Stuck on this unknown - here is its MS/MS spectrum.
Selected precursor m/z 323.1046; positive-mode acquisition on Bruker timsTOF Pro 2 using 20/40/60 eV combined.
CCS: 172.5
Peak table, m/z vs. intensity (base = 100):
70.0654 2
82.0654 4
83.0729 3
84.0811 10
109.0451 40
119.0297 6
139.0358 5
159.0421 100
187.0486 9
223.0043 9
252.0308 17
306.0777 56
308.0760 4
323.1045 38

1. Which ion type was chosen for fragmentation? [M+H]+
2. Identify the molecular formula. C13H17F3N2O2S
3. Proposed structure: Cc1ccc(C(F)(F)F)cc1S(=O)(=O)N1CCCC1CN
